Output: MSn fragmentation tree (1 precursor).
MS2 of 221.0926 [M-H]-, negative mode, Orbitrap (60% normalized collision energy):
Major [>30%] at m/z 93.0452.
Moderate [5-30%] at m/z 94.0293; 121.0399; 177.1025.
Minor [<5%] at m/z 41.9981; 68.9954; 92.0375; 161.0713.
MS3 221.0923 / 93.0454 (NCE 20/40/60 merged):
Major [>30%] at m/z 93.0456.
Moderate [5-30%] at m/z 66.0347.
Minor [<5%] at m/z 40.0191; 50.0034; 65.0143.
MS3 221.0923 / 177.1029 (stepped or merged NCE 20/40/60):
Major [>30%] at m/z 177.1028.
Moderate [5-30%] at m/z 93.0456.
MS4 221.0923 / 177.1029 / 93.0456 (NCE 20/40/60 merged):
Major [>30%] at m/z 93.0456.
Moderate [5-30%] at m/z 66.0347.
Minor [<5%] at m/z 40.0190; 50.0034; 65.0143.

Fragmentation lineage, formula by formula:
C11H13N2O3-, minus C6H8O3 gives C5H5N2-
C11H13N2O3-, minus CO2 gives C10H13N2O-, minus C5H8O gives C5H5N2-
1. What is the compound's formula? C11H14N2O3
2. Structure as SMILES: CC(C)(C)C(=O)Nc1ccncc1C(=O)O
